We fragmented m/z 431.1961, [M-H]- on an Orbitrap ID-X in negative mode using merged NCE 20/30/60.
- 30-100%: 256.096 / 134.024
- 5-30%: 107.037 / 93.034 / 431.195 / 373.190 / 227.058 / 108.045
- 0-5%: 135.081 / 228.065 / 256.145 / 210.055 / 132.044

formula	C26H28N2O4
smiles	CCOc1ccccc1NC(=O)c1ccc(OCC(=O)Nc2ccccc2C(C)C)cc1
